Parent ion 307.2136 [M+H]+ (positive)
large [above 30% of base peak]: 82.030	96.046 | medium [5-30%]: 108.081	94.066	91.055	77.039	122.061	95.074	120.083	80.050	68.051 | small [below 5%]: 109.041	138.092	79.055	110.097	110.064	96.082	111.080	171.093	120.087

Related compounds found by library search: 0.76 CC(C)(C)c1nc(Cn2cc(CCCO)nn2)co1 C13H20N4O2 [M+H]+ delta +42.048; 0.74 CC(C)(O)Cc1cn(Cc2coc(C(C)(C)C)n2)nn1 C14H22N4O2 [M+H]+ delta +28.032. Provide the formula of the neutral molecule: C16H26N4O2. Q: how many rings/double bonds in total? 6. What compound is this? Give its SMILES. CC(C)(C)c1nc(Cn2cc(CC(O)C(C)(C)C)nn2)co1. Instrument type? Bruker timsTOF Pro 2. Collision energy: 60 eV. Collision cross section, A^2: 182.4.
